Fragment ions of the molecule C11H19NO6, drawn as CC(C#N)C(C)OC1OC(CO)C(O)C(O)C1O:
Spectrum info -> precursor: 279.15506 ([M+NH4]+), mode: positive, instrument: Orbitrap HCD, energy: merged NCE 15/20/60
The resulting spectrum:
#	Ion m/z	norm. int.	label
1	145.04946	999	C6H9O4+
2	85.02814	655	C4H5O2+
3	163.05996	395	C6H11O5+
4	127.03876	346	C6H7O3+
5	262.12865	288	C11H20NO6+
6	69.03326	210	C4H5O+
7	97.02819	128	C5H5O2+
8	81.03348	78	C5H5O+
9	91.03888	74	C3H7O3+
10	61.02820	71	C2H5O2+
11	57.03350	66	C3H5O+
12	43.01786	62	C2H3O+
